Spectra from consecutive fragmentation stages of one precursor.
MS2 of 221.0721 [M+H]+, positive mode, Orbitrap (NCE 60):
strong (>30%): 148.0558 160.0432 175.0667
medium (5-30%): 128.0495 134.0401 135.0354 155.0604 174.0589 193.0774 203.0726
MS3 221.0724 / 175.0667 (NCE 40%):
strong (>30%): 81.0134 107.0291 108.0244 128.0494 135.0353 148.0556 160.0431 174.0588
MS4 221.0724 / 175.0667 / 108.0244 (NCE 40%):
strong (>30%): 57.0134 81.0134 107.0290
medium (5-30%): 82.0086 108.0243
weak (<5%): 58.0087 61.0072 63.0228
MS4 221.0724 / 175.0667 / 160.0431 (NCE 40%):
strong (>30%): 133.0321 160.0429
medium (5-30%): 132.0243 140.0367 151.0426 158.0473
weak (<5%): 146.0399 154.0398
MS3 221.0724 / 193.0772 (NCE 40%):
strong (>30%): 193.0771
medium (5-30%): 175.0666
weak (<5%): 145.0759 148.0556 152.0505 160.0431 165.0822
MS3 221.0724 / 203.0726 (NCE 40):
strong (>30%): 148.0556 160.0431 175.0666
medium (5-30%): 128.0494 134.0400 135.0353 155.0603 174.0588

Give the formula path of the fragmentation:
C11H10FN2O2+, minus CH2O2 gives C10H8FN2+, minus CH3 gives C9H5FN2+
C11H10FN2O2+, minus CO gives C10H10FN2O+
Provide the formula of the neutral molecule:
C11H9FN2O2
Resolved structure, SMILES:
c12nc(C)c(C)nc1cc(F)cc2C(=O)O
